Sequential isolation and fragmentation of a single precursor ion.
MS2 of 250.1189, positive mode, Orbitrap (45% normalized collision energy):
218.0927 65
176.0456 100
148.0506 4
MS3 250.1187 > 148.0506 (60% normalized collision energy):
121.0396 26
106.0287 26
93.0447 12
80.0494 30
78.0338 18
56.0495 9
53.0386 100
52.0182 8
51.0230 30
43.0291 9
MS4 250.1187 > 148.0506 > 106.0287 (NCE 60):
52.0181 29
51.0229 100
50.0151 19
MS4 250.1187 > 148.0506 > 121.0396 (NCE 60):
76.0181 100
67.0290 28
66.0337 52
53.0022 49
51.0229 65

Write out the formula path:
C12H16N3O3+ -(C5H10O2)-> C7H6N3O+ -(CH2N2)-> C6H4NO+
C12H16N3O3+ -(C5H10O2)-> C7H6N3O+ -(CHN)-> C6H5N2O+
ADDUCT: [M+H]+
FORMULA: C12H15N3O3
NAME: Oxibendazole
SMILES: CCCOc1ccc2nc(NC(=O)OC)[nH]c2c1
